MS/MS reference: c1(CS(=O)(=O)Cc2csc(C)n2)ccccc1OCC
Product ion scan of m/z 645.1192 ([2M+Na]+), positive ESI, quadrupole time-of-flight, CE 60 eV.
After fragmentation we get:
* 91.054: 19
* 107.050: 4
* 107.086: 14
* 117.069: 4
* 135.010: 4
* 135.081: 100
* 334.054: 10
